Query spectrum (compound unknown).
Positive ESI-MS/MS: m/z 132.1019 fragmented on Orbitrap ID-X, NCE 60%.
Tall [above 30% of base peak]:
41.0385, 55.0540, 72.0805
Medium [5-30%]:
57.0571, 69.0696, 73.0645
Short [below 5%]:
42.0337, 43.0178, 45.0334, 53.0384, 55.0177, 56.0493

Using [M+H]+, the arithmetic 132.1019 - 1.0073 gives 131.0946 Da for M.
Unique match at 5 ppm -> C6H13NO2 (0.0 ppm, RDBE = 1)
Peak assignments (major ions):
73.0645 C4H9O+, loss of C2H5NO
72.0805 C4H10N+, loss of acetic acid (C2H4O2)
69.0696 C5H9+, loss of CH5NO2
57.0571 C3H7N+, loss of C3H7O2
55.0540 C4H7+, loss of C2H7NO2
53.0384 C4H5+, loss of C2H9NO2
41.0385 C3H5+, loss of C3H9NO2
Rough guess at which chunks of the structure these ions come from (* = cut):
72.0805 *C(N)C(C)C
69.0696 *CC(*)C(C)C
55.0540 *C(*)C(C)C
53.0384 *C(*)C(C)C
Verdict: CC(C)C(N)CC(=O)O (formula C6H13NO2).
